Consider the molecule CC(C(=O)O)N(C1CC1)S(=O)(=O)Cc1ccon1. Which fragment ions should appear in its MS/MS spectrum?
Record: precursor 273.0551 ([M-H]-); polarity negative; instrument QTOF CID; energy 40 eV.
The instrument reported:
# mz,int,ion
63.963,0.15,O2S-
67.019,0.02,C4H3O-
68.014,0.03,C3H2NO-
73.028,0.06,C3H5O2-
79.957,1.00,O3S-
82.030,0.65,C4H4NO-
94.028,0.05,C5H4NO-
107.040,0.04,C3H9NOS-
107.063,0.02,
108.044,0.12,C6H6NO-
108.048,0.13,C3H10NOS-
117.047,0.03,
119.025,0.03,
122.025,0.09,
128.072,0.61,C6H10NO2-
137.048,0.10,
145.992,0.03,C4H4NO3S-
146.047,0.02,
148.058,0.02,
193.097,0.03,
